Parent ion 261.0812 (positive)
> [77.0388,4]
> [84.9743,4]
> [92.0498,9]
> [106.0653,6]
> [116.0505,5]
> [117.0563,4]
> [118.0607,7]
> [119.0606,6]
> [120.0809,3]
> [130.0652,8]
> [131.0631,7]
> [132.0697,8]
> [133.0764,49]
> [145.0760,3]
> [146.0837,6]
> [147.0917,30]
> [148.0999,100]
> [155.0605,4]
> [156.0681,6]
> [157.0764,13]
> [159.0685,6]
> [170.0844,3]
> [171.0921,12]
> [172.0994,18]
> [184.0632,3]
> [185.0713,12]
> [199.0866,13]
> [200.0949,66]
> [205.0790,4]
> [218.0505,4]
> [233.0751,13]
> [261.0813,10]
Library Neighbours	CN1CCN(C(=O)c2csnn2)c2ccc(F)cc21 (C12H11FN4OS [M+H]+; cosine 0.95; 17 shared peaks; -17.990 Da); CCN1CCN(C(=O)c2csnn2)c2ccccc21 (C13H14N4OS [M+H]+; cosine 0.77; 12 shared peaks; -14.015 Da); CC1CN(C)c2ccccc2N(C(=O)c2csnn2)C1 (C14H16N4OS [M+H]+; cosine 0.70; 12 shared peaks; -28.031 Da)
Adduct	[M+H]+
Formula	C12H12N4OS
Fragments	157.0764 C10H9N2+, 148.0999 C9H12N2+, 147.0917 C9H11N2+, 133.0764 C8H9N2+, 92.0498 C6H6N+
Smiles	CN1CCN(C(=O)c2csnn2)c2ccccc21
Instrument	Bruker timsTOF Pro 2
Collision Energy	stepped 20/40/60 eV
Ccs	153.2
